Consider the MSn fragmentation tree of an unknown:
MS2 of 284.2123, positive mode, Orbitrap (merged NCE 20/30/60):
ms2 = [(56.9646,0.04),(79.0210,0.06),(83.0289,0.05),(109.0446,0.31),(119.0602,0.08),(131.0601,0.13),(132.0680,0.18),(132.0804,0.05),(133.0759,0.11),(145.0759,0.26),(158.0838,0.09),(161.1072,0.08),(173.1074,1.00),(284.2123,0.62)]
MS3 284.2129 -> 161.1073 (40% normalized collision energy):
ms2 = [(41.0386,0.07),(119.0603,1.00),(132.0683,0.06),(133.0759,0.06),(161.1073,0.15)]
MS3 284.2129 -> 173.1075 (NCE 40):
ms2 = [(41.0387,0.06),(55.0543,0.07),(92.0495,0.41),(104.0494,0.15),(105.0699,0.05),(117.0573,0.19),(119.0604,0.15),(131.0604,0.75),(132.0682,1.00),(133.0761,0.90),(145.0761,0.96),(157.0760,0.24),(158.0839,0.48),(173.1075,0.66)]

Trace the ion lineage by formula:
C18H26N3+ -(C8H13N)-> C10H13N2+
C18H26N3+ -(C7H13N)-> C11H13N2+
1. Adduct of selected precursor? [M+H-H2O]+
2. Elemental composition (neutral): C18H27N3O
3. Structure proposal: C1CCCCC1(O)CNCc1nc2ccccc2n1CCC
